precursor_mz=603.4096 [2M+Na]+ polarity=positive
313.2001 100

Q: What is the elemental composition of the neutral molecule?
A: C16H26N4O
Q: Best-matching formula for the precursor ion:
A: C32H52N8NaO2+
Q: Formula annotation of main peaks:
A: 313.2001 C16H26N4NaO+
Q: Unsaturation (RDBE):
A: 6
Q: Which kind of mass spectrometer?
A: Bruker timsTOF Pro 2
Q: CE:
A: stepped 20/40/60 eV
Q: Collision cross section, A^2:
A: 237.8
